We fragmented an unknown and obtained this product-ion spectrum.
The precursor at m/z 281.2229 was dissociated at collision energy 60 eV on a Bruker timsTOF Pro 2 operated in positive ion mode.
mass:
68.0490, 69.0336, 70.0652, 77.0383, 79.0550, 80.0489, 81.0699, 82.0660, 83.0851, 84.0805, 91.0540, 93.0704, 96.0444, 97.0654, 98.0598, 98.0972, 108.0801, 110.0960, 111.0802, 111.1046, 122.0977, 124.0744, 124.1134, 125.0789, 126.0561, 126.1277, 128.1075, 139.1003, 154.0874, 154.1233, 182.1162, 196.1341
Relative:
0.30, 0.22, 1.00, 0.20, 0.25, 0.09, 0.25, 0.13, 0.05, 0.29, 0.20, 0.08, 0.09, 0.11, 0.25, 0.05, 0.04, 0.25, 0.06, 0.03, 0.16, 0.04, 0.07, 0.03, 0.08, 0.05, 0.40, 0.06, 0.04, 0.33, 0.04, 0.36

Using [M+H]+, the arithmetic 281.2229 - 1.0073 gives 280.2156 Da for M.
Searched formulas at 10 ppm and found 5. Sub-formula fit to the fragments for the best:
C9H28N8S -0.5 ppm, 42%
C16H28N2O2 +1.9 ppm, 99%
C9H25FN8O +7.5 ppm, 45%
C16H28N2O2 accounts for m/z 126.0561 as C6H8NO2+, something the runner-up C9H25FN8O cannot do.
In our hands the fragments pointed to C16H28N2O2: +1.9 ppm, RDBE 4.
Consistent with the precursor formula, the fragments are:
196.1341 C11H18NO2+, loss of C5H11N
154.1233 C9H16NO+, loss of C7H13NO
128.1075 C7H14NO+, loss of C9H15NO
70.0652 C4H8N+, loss of C12H21NO2; pyrrolinium (proline/pyrrolidine immonium)
68.0490 C4H6N+, loss of C12H23NO2
Result: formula C16H28N2O2, SMILES CC(C)CN1CCC(C(=O)N2CCC3(CCOC3)C2)C1
